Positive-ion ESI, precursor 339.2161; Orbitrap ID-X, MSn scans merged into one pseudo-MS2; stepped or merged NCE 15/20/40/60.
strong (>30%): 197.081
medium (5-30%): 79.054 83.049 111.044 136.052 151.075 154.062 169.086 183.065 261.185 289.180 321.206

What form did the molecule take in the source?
[M+H]+
Which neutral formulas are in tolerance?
C14H31ClN4O3 (+1.0 ppm), C19H30O5 (-1.5 ppm), C12H30N6O3S (-3.5 ppm); 12 CHNOPSFCl formulas within 5 ppm
Empirical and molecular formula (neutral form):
C19H30O5
Give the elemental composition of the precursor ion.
C19H31O5+
Q: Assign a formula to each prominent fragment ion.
289.180 C18H25O3+, 197.081 C10H13O4+, 169.086 C9H13O3+, 154.062 C8H10O3+, 151.075 C9H11O2+, 111.044 C6H7O2+, 83.049 C5H7O+, 79.054 C6H7+
Structural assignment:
COC1=C(OC)C(=O)C(CCCCCCCCCCO)=C(C)C1=O
What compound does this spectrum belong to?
idebenone
